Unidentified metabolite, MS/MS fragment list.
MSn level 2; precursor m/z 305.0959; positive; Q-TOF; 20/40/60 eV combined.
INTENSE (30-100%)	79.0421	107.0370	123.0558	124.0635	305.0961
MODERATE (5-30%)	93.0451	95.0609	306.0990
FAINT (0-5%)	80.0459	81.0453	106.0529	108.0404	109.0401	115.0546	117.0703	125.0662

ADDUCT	[M+H]+
FORMULA	C15H16N2O3S
SMILES	COc1ncccc1NS(=O)(=O)c1ccc2c(c1)CCC2
